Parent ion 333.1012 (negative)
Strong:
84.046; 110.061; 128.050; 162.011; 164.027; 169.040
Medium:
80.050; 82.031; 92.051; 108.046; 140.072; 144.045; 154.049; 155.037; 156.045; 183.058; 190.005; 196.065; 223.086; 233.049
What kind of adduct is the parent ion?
[M-H]-
Formulas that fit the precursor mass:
C17H19ClN2O3 (+0.2 ppm), C9H16FN8O3P (+5.3 ppm), C9H20ClFN4O6 (+8.8 ppm); 80 CHNOPSFCl formulas within 10 ppm
From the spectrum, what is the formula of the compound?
C17H19ClN2O3
What's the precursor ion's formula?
C17H18ClN2O3-
Major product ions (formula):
169.040 C10H5N2O-, 164.027 C9H7ClN-, 162.011 C9H5ClN-, 128.050 C9H6N-, 110.061 C6H8NO-, 108.046 C6H6NO-, 92.051 C6H6N-, 84.046 C4H6NO-
Present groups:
amide; benzene ring; indole; morpholine; aryl chloride
Write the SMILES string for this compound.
O=C(Cc1c[nH]c2cccc(Cl)c12)N1CCOC2COCCC21
MS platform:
Bruker timsTOF Pro 2
CE:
60 eV
CCS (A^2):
168.6
